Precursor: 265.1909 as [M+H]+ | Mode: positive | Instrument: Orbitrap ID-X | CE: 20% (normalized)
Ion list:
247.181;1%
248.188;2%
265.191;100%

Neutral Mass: 264.1838
Formula: C15H24N2O2
Class: Lupin alkaloids / Matrine alkaloids
Np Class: Alkaloids > Lysine alkaloids > Quinolizidine alkaloids
Smiles: O=C1CCCC2C3CCC[N+]4([O-])CCCC(CN12)C34
Name: Oxysophoridine
Main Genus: Sophora
